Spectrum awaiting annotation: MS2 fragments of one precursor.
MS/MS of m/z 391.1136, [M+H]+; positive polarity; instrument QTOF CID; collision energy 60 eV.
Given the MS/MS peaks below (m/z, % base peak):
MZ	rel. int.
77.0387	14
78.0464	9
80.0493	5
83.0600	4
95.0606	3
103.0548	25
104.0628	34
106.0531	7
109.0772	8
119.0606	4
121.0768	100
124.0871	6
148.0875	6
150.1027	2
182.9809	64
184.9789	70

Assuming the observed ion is [M+H]+, M is 391.1136 - 1.0073 = 390.1063 Da.
The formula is C18H23BrN4O (+2.1 ppm, RDBE 9).
Proposed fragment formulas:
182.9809 C8H8Br+, loss of C10H16N4O
121.0768 C7H9N2+, loss of C11H15BrN2O
109.0772 C6H9N2+, loss of C12H15BrN2O
106.0531 C6H6N2+, loss of C12H18BrN2O
104.0628 C8H8+, loss of C10H16BrN4O
103.0548 C8H7+, loss of C10H17BrN4O
77.0387 C6H5+, loss of C12H19BrN4O; phenyl
Compound: CC(=O)NC1CN(Cc2ccc(C)c(Br)c2)CC1c1nccn1C; Formula: C18H23BrN4O
Positional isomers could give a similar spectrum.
